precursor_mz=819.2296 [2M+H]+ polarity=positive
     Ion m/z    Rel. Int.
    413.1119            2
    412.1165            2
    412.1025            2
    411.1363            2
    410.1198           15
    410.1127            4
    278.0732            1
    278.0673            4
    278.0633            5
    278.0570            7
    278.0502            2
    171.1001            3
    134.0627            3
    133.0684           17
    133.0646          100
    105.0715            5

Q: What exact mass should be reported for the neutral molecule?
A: 409.1096
Q: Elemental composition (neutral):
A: C21H19N3O4S
Q: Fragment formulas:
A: 133.0646 C9H9O+, 105.0715 C8H9+
Q: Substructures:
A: amide; sulfonamide; benzene ring; pyridine
Q: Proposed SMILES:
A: O=C(NC1CCOc2ccccc21)c1ccc(S(=O)(=O)Nc2ccncc2)cc1
Q: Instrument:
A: Bruker timsTOF Pro 2
Q: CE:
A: 60 eV
Q: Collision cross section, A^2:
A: 282.6
